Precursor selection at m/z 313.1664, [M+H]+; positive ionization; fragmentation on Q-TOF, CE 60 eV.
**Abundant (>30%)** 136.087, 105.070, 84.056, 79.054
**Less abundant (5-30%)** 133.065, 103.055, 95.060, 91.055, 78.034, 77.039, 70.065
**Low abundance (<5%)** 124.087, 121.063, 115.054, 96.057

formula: C17H20N4O2
smiles: Cc1nc(C2CCCN2C(=O)C2COc3ccccc3C2)n[nH]1
name: 3-[(2S)-1-(3,4-dihydro-2H-1-benzopyran-3-carbonyl)pyrrolidin-2-yl]-5-methyl-1H-1,2,4-triazole
